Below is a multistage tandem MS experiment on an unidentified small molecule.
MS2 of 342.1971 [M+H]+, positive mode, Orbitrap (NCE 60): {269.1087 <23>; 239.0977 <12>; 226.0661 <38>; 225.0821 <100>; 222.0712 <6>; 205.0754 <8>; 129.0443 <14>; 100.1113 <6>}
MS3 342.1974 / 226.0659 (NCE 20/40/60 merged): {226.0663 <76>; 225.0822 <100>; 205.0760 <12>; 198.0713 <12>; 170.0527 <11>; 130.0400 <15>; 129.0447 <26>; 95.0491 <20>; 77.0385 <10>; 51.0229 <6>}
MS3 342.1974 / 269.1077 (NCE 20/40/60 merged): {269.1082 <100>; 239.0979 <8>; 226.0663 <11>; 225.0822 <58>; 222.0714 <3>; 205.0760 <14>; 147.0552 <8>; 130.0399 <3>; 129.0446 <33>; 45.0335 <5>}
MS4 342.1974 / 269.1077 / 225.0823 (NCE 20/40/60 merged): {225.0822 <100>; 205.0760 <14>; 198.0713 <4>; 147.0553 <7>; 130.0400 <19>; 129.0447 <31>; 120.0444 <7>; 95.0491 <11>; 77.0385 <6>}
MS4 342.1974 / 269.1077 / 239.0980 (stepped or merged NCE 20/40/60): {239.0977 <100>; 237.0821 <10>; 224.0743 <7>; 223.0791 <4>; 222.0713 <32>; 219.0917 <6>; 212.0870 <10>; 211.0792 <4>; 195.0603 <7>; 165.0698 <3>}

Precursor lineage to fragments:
C20H25FN3O+, minus C6H16N2 gives C14H9FNO+
Q: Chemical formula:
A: C20H24FN3O
Q: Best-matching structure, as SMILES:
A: CCN(CC)CCN1C(=O)c2ccccc2NC1c1cccc(F)c1
